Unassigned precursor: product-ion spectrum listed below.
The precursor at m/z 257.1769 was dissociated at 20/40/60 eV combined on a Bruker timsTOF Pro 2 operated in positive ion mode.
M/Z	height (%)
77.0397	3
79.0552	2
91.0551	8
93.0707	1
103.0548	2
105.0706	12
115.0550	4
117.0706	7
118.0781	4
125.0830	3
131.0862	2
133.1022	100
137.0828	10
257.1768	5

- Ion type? [M+H]+
- MolecularFormula: C15H20N4
- Compound: 5,6-dimethyl-N-[(2,4,6-trimethylphenyl)methyl]-1,2,4-triazin-3-amine
- Top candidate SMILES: Cc1cc(C)c(CNc2nnc(C)c(C)n2)c(C)c1
